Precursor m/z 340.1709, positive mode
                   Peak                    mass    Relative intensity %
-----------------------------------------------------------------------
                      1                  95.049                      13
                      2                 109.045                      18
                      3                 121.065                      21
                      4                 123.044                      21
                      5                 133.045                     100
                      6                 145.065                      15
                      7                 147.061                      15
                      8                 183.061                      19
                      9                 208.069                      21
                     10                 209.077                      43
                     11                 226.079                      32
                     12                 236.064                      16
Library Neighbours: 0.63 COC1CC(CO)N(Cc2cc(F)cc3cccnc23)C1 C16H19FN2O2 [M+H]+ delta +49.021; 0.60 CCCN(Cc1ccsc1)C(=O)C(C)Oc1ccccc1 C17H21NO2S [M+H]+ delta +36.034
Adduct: [M+H]+
Formula: C21H22FNO2
Fragments: 226.079 C15H11FO+; 209.077 C15H10F+; 133.045 C9H6F+
Diagnostic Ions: 109.045 = fluorobenzyl
Groups: methoxy; tertiary amine; benzene ring; pyrrolidine; aryl fluoride
Smiles: COc1ccc2c(c1)C(c1ccc(F)cc1)=C(CN1CCCC1)CO2
Instrument: Orbitrap ID-X
Collision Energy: NCE 60
